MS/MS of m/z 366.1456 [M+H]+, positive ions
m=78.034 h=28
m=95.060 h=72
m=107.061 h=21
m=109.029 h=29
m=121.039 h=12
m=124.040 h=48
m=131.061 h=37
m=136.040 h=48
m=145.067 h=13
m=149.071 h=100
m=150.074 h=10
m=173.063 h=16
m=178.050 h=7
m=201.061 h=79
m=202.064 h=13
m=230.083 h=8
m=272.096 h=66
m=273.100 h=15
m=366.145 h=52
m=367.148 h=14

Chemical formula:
C20H19N3O4
Annotate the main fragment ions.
149.071 C8H9N2O+, 136.040 C7H6NO2+, 131.061 C8H7N2+, 124.040 C6H6NO2+, 109.029 C6H5O2+, 107.061 C6H7N2+, 95.060 C5H7N2+, 78.034 C5H4N+
Which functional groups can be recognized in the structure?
amide, benzene ring, pyridine, furan
What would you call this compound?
3-{[3-(phenoxymethyl)furan-2-yl]formamido}-N-(pyridin-2-yl)propanamide
Report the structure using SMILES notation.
O=C(CCNC(=O)c1occc1COc1ccccc1)Nc1ccccn1
Instrument:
Bruker timsTOF Pro 2
Collision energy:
20/40/60 eV combined
CCS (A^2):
181.2
